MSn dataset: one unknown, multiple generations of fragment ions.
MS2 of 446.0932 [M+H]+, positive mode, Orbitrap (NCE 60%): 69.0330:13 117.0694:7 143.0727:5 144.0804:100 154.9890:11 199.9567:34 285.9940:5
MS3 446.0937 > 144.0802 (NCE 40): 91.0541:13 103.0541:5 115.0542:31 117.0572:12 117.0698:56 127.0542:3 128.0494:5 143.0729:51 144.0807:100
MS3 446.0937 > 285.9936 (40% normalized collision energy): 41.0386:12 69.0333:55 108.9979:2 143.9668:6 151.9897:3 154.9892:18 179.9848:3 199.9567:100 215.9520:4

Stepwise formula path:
C21H21ClN3O4S+ -(C11H11ClN2O4S)-> C10H10N+
C21H21ClN3O4S+ -(C10H12N2)-> C11H9ClNO4S+
Identify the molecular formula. C21H20ClN3O4S. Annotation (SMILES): CC1CS(=O)(=O)N(c2ccc(C(=O)NCCc3c[nH]c4ccccc34)c(Cl)c2)C1=O.
